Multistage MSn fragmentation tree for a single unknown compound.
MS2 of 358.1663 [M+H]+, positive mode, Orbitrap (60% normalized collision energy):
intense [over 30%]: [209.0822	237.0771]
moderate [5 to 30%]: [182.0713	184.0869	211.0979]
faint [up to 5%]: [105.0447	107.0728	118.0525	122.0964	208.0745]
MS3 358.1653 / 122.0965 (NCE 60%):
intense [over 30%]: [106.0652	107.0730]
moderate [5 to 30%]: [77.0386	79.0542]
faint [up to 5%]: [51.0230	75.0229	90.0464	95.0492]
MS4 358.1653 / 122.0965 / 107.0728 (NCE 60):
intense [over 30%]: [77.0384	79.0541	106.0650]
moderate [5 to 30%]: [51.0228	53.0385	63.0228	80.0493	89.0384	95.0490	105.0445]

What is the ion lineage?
C21H20N5O+, minus C13H8N4O gives C8H12N+, minus CH3 gives C7H9N+
Q: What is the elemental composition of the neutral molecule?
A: C21H19N5O
Q: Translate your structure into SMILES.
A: c1(-c2nc3ccccn3c2NC(=O)Nc2ccc(C)c(C)c2)ccncc1
Q: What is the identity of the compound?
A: 1-(3,4-DIMETHYLPHENYL)-3-[2-(PYRIDIN-4-YL)IMIDAZO[1,2-A]PYRIDIN-3-YL]UREA
